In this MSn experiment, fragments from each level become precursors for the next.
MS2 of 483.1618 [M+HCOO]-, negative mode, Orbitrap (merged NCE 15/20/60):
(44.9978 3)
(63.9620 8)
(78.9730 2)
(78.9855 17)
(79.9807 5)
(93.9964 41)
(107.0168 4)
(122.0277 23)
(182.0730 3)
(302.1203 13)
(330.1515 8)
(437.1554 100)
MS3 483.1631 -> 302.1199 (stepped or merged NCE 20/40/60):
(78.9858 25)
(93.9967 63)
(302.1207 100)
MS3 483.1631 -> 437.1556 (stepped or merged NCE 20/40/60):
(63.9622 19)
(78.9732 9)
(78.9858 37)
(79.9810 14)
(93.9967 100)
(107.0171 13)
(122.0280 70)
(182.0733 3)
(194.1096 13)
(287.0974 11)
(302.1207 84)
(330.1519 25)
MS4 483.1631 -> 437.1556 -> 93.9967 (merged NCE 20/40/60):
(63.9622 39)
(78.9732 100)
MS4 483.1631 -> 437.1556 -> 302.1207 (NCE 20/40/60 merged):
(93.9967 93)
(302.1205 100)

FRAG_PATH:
C22H31N2O6S2- -(CH2O2)-> C21H29N2O4S2- -(C20H25NO2S)-> CH4NO2S-
C22H31N2O6S2- -(CH2O2)-> C21H29N2O4S2- -(C4H9NO2S)-> C17H20NO2S-
1. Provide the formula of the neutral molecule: C21H30N2O4S2
2. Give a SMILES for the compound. CC(CNS(=O)(=O)C(C)C)c1ccc(-c2ccc(CCNS(C)(=O)=O)cc2)cc1
3. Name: Mibampator
